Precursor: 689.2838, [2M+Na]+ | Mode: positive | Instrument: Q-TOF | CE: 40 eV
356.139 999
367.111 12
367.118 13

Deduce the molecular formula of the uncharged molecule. C20H19N3O2
Number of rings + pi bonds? 13
